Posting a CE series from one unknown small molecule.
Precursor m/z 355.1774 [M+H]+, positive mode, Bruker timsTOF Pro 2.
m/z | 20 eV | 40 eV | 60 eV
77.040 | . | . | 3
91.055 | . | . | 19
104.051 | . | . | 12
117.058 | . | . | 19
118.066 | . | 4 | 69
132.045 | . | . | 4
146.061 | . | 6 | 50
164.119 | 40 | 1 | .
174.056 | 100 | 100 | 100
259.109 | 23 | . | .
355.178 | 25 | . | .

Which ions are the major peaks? 259.109 C14H15N2O3+, 174.056 C10H8NO2+, 164.119 C9H14N3+, 146.061 C9H8NO+, 118.066 C8H8N+, 117.058 C8H7N+, 104.051 C7H6N+, 91.055 C7H7+
What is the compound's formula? C19H22N4O3
Structure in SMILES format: Cc1nn(C)cc1C1OCCC1NC(=O)c1ccc2c(c1)CCC(=O)N2
Identify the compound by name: N-[(2R,3S)-2-(1,3-dimethyl-1H-pyrazol-4-yl)oxolan-3-yl]-2-oxo-1,2,3,4-tetrahydroquinoline-6-carboxamide
